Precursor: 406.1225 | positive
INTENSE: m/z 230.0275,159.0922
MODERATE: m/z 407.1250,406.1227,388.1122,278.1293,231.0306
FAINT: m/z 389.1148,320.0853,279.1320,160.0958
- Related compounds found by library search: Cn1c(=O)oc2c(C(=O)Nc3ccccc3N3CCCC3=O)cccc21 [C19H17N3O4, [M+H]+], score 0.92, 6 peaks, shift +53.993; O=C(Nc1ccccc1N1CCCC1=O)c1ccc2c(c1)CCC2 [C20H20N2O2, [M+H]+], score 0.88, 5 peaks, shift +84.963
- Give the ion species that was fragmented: [M+H]+
- Possible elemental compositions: C22H19N3O3S (+1.3 ppm), C12H26ClFN5O3PS (-3.5 ppm), C13H25ClFN3O6S (+3.9 ppm), C14H20FN5O6S (+8.4 ppm), C10H25ClN7O4PS (+9.2 ppm); 167 CHNOPSFCl formulas within 10 ppm
- Neutral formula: C22H19N3O3S
- Candidate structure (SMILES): O=C(Nc1ccccc1N1CCCC1=O)c1cccc(NC(=O)c2cccs2)c1
- Instrument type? Bruker timsTOF Pro 2
- CE: 20 eV
- Collision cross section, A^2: 190.8
